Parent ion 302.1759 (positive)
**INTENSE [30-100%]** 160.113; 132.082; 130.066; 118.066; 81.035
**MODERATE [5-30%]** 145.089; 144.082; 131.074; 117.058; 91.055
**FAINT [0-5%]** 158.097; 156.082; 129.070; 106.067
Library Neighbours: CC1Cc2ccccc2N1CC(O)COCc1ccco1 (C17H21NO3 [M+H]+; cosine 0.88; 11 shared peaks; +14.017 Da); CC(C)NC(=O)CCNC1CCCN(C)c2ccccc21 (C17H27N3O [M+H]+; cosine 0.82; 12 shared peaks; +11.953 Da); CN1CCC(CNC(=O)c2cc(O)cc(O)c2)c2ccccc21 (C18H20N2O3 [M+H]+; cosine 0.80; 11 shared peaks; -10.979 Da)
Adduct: [M+H]+
Candidate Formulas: C15H24FNO4 (-1.0 ppm), C18H23NO3 (+2.8 ppm), C15H27NO3S (-8.4 ppm); 17 CHNOPSFCl formulas within 10 ppm
Formula: C18H23NO3
Fragments: 160.113 C11H14N+; 145.089 C10H11N+; 144.082 C10H10N+; 132.082 C9H10N+; 131.074 C9H9N+; 130.066 C9H8N+; 118.066 C8H8N+; 81.035 C5H5O+
Diagnostic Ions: 91.055 = benzyl/tropylium
Rdbe: 8
Smiles: OC(COCc1ccco1)CN1CCCCc2ccccc21
Instrument: Bruker timsTOF Pro 2
Collision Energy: 60 eV
Ccs: 169.1
